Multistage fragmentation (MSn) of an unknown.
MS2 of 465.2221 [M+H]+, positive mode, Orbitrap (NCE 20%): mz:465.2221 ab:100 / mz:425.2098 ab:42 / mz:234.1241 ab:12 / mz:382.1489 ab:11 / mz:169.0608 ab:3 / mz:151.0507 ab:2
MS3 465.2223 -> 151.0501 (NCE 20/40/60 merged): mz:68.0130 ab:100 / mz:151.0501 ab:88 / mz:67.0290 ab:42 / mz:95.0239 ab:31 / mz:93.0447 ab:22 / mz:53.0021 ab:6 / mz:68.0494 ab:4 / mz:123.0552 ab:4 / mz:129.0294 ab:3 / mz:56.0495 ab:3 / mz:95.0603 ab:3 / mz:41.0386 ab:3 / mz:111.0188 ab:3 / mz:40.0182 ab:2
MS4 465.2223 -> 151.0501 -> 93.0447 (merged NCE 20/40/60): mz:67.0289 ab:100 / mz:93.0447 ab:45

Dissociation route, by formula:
C22H28F3N6O2+ -(C15H21F3N4)-> C7H7N2O2+ -(C2H2O2)-> C5H5N2+
Formula: C22H27F3N6O2
Smiles: O=C(c1cc2n(n1)CCCO2)N1CCC(N2CCN(c3ccc(C(F)(F)F)cn3)CC2)CC1
